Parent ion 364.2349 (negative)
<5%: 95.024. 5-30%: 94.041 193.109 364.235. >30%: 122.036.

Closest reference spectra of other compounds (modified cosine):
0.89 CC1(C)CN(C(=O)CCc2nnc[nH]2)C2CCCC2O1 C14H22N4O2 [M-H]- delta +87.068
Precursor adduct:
[M-H]-
Theoretical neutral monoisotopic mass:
365.2427
Formula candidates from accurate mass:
C16H33F2N5S (-0.8 ppm), C18H31N5O3 (-1.4 ppm), C18H34ClF2N3 (+3.4 ppm), C17H36ClN3O3 (-6.4 ppm), C21H35NO2S (+9.1 ppm); 18 CHNOPSFCl formulas within 10 ppm
Suggest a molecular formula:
C18H31N5O3
Interpreted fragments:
193.109 C9H13N4O-, 122.036 C5H4N3O-, 94.041 C4H4N3-
Moieties:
amide; alcohol; tertiary amine; morpholine
Give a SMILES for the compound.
CCC(C)(O)CN1CC2(C1)CN(C(=O)CCc1nnc[nH]1)CC(C)(C)O2
Instrument:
Bruker timsTOF Pro 2
Which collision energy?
40 eV
Collision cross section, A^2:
188.1
